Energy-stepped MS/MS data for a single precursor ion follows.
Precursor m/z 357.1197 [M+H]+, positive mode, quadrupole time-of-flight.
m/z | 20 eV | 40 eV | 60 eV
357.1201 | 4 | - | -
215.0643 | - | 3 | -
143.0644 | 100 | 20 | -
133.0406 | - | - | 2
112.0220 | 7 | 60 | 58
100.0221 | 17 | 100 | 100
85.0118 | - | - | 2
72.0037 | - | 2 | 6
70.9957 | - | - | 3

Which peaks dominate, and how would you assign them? 112.0220 C5H6NS+
So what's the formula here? C15H18F2N4O2S
Structure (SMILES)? Cc1csc(CN(C)C(=O)NCc2ccnc(OCC(F)F)c2)n1
